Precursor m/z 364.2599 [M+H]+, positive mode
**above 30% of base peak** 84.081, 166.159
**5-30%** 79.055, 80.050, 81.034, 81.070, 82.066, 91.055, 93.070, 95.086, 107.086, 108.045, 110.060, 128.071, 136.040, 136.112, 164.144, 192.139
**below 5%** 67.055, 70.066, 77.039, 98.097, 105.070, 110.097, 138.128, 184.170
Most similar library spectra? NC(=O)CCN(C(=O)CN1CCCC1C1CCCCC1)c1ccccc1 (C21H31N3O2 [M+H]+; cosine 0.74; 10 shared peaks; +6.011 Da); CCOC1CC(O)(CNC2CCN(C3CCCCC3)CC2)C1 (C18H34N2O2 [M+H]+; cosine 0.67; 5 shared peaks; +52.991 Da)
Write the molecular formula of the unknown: C20H33N3O3
What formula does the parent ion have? C20H34N3O3+
Main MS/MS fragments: 166.159 C11H20N+; 164.144 C11H18N+; 108.045 C6H6NO+; 84.081 C5H10N+; 81.070 C6H9+
Resolved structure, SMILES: CN(C)C(CNC(=O)N1CCCCC1C1CCCCC1O)c1ccco1
Which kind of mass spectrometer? Bruker timsTOF Pro 2
CE: 60 eV
Collision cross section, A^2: 192.7
